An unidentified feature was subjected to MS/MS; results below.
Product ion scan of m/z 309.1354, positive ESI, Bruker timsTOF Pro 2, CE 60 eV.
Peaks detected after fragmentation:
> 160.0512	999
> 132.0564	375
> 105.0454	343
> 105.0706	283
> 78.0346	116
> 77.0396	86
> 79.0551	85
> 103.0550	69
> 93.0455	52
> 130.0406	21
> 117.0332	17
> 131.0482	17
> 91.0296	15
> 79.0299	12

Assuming [M+H]+, what neutral mass results? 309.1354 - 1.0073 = 308.1281 Da.
Formula: C17H16N4O2, +2.6 ppm, RDBE 12 (one of 36 candidates at 10 ppm).
The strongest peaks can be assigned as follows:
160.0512 C8H6N3O+, loss of C9H11NO
132.0564 C7H6N3+, loss of C10H11NO2
105.0706 C8H9+, loss of C9H8N4O2
103.0550 C8H7+, loss of C9H10N4O2
79.0551 C6H7+, loss of C11H10N4O2
77.0396 C6H5+, loss of C11H12N4O2; phenyl
Fragment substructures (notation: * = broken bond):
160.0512 *C(=O)c1cnn2ccc(C)nc12
132.0564 *c1cnn2ccc(C)nc12
This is N-[(1,3-dihydro-2-benzofuran-5-yl)methyl]-5-methylpyrazolo[1,5-a]pyrimidine-3-carboxamide (C17H16N4O2): Cc1ccn2ncc(C(=O)NCc3ccc4c(c3)COC4)c2n1
